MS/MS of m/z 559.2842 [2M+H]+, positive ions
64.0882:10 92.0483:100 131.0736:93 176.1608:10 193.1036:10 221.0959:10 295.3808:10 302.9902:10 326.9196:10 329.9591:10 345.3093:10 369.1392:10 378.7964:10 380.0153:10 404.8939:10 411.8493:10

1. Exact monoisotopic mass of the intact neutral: 279.1372
2. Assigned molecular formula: C17H17N3O
3. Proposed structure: CN(Cc1cccnc1)C(=O)c1cccc2c1ccn2C
4. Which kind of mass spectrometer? Bruker timsTOF Pro 2
5. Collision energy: 60 eV
6. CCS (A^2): 224.6
